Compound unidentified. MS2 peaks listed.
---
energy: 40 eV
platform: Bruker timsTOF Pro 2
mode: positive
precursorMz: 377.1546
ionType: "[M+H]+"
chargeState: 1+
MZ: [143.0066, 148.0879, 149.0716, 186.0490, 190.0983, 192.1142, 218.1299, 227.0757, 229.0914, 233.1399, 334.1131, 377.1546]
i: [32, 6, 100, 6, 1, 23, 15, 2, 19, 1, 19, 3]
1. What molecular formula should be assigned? C19H22ClFN4O
2. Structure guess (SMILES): O=C(c1[nH]nc2c1CCCC2)N1CCN(Cc2c(F)cccc2Cl)CC1
